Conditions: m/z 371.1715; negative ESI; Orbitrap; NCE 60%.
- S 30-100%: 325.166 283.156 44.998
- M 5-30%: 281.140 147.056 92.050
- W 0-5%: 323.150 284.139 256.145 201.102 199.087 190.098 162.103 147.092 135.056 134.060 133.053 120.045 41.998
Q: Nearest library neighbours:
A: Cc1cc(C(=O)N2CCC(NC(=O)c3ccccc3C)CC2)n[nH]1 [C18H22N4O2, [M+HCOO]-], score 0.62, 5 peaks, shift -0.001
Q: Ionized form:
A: [M+HCOO]-
Q: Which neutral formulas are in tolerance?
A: C13H23ClN8 (-0.4 ppm), C18H30OS2 (-1.6 ppm), C15H28F2O3S (+1.8 ppm), C18H22N4O2 (-3.0 ppm), C12H27ClN4O4 (+3.7 ppm); 16 CHNOPSFCl formulas within 5 ppm
Q: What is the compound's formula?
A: C18H22N4O2
Q: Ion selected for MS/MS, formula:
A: C19H23N4O4-
Q: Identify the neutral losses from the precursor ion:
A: CH2O2 (formic acid from the adduct) to 325.166
Q: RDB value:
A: 10
Q: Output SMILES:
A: c1cc(NC(C)=O)ccc1C(=O)N1CCCC(c2cnn(C)c2)C1
